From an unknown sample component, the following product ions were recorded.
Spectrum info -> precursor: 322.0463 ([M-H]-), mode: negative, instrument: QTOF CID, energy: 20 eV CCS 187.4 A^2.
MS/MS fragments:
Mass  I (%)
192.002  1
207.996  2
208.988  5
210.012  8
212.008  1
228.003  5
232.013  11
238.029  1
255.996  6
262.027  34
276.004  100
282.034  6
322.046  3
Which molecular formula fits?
C13H13ClF3NO3
Please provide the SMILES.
C(C)OC(=O)C(NC(=O)CC(F)(F)F)c1ccc(Cl)cc1
Compound:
ethyl 2-(4-chlorophenyl)-2-(3,3,3-trifluoropropanamido)acetate
